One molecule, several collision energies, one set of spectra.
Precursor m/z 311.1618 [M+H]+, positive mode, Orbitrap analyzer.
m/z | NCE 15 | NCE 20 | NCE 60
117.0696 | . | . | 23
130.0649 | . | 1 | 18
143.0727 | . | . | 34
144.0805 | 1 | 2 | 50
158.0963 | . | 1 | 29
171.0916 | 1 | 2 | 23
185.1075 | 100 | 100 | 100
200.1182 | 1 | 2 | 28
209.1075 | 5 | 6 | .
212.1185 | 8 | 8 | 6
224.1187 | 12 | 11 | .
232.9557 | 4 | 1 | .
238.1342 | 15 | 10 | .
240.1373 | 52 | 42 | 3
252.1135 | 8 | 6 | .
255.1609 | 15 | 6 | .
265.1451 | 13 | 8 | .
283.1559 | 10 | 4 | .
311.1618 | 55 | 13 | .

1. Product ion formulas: 200.1182 C12H14N3+, 185.1075 C12H13N2+, 171.0916 C11H11N2+, 130.0649 C9H8N+
2. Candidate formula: C16H18N6O
3. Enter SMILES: c1cc(-c2cnn(C)c2)ccc1CCNC(=O)c1cn(C)nn1
